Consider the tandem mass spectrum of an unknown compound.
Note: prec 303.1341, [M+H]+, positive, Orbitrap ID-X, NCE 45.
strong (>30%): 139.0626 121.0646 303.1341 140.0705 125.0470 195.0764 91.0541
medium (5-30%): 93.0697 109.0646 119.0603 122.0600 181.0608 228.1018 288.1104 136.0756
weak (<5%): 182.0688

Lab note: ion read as [M+H]+, so M = 303.1341 - 1.0073 = 302.1268 Da.
Accurate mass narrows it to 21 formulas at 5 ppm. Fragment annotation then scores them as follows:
C16H18N2O4 +0.6 ppm, 100%
C9H18N8O2S -1.7 ppm, 90%
C13H19FN2O5 -3.2 ppm, 97%
C11H19ClN6O2 +3.4 ppm, 99%
C10H19N6O3P +4.0 ppm, 99%
Tie-break: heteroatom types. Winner C16H18N2O4 (+0.6 ppm, RDBE 9); runner-up C11H19ClN6O2 needs more element kinds.
Observed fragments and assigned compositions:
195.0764 C9H11N2O3+, loss of C7H8O
140.0705 C7H10NO2+, loss of C9H9NO2
139.0626 C7H9NO2+, loss of C9H10NO2
125.0470 C6H7NO2+, loss of C10H12NO2
121.0646 C8H9O+, loss of C8H10N2O3
119.0603 C7H7N2+, loss of C9H12O4
109.0646 C7H9O+, loss of C9H10N2O3
93.0697 C7H9+, loss of C9H10N2O4
91.0541 C7H7+, loss of C9H12N2O4; benzyl/tropylium
Annotated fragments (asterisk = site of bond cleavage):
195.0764 *CNC(=O)c1cc(=O)c(OC)cn1C
140.0705 *c1cc(=O)c(OC)cn1C
139.0626 *c1cc(=O)c(OC)cn1C
121.0646 *Cc1ccccc1OC
Verdict: COc1ccccc1CNC(=O)c1cc(=O)c(OC)cn1C (formula C16H18N2O4).
